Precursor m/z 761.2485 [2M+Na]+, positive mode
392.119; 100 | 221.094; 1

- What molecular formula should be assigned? C20H17F2N3O2
- Formula, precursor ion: C40H34F4N6NaO4+
- Compute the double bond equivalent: 13
- Give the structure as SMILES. O=C(COc1ccc(F)cc1F)N1CC(n2cccn2)Cc2ccccc21
- What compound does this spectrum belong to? 2-(2,4-difluorophenoxy)-1-[3-(1H-pyrazol-1-yl)-1,2,3,4-tetrahydroquinolin-1-yl]ethan-1-one
- Instrument: Bruker timsTOF Pro 2
- Energy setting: 20/40/60 eV combined
- Collision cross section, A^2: 262.1
